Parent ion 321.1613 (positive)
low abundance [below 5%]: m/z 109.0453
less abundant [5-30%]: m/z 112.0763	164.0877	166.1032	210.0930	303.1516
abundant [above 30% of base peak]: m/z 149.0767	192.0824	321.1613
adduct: [M+H]+
formula: C17H21FN2O3
smiles: O=C(O)C1CCC(NC(=O)N2CCC(c3ccccc3F)C2)C1
instrument: Bruker timsTOF Pro 2
collision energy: 20 eV
ccs: 177.9
